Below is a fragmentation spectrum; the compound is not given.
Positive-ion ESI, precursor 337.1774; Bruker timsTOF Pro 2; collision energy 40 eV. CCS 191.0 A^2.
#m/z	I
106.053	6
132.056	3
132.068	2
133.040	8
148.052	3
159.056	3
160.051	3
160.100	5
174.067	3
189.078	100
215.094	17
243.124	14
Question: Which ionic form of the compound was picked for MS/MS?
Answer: [M+H]+
Question: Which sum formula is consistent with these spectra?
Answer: C18H20N6O
Question: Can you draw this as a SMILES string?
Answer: Cc1noc(-c2cccnc2N2CCC(Nc3cccnc3)CC2)n1
